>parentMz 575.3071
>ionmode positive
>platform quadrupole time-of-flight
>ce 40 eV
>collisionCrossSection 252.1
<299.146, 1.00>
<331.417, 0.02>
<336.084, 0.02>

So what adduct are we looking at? [2M+Na]+. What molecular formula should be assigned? C14H20N4O2.
